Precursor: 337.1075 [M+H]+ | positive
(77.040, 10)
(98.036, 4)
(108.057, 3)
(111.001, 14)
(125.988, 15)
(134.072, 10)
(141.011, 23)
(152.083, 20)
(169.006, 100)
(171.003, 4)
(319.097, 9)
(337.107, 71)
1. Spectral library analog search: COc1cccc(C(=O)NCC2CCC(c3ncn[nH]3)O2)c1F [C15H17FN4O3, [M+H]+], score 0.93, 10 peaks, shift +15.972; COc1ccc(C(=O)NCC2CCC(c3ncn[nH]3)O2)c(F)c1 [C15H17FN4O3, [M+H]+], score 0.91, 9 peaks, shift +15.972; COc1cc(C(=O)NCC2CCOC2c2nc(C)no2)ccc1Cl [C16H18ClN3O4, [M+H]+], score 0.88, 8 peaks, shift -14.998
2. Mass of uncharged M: 336.0989
3. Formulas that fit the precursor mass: C15H19F3O3S (-1.4 ppm), C9H19ClF2N4O5 (-2.9 ppm), C8H16F4N6O2S (+3.2 ppm), C15H17ClN4O3 (+3.9 ppm), C11H23F2O5PS (+9.0 ppm); 94 CHNOPSFCl formulas within 10 ppm
4. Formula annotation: C15H17ClN4O3
5. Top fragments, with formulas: 169.006 C8H6ClO2+, 152.083 C7H10N3O+, 141.011 C7H6ClO+
6. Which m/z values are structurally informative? 77.040 = phenyl
7. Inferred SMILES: COc1cc(C(=O)NCC2CCC(c3ncn[nH]3)O2)ccc1Cl
8. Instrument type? Bruker timsTOF Pro 2
9. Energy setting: 20/40/60 eV combined
10. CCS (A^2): 182.2
